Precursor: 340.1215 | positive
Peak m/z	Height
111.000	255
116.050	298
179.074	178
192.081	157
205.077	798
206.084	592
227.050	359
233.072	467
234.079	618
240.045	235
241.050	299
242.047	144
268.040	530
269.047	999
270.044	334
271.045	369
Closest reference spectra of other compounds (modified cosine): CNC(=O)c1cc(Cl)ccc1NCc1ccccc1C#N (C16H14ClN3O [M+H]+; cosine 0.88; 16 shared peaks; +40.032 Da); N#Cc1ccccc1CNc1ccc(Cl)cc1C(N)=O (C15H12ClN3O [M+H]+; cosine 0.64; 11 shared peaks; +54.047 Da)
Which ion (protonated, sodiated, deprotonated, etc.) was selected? [M+H]+
Neutral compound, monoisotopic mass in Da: 339.1138
Formula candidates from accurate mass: C19H18ClN3O (+1.1 ppm), C13H22FNO6S (-2.8 ppm), C14H18ClF4N3 (+5.0 ppm); 64 CHNOPSFCl formulas within 10 ppm
Elemental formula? C19H18ClN3O
What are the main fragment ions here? 269.047 C15H10ClN2O+; 268.040 C15H9ClN2O+; 233.072 C15H9N2O+; 206.084 C14H10N2+; 205.077 C14H9N2+; 179.074 C13H9N+; 116.050 C8H6N+; 111.000 C6H4Cl+
Report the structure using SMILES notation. N#Cc1ccccc1CNc1ccc(Cl)cc1C(=O)N1CCCC1
Putative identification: 2-({[4-chloro-2-(pyrrolidine-1-carbonyl)phenyl]amino}methyl)benzonitrile
MS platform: Bruker timsTOF Pro 2
Collision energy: 60 eV
CCS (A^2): 178.3
